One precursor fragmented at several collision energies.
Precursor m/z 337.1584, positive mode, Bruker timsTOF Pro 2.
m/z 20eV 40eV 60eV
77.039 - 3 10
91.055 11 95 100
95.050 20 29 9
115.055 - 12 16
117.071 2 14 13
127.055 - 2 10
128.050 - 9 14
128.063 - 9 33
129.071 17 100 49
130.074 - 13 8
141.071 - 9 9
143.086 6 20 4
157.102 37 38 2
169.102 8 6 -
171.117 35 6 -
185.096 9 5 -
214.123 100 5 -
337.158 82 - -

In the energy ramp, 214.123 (C14H16NO+) starts as the base peak and 91.055 (C7H7+) ends as it.
1. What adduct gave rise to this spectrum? [M+H]+
2. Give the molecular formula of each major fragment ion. 214.123 C14H16NO+, 171.117 C13H15+, 157.102 C12H13+, 143.086 C11H11+, 129.071 C10H9+, 128.063 C10H8+, 128.050 C9H6N+, 127.055 C10H7+
3. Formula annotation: C17H24N2O3S
4. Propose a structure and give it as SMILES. CS(=O)(=O)CCNC(=O)N1CC(c2ccccc2)C2(CCC2)C1
5. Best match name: N-(2-methanesulfonylethyl)-8-phenyl-6-azaspiro[3.4]octane-6-carboxamide
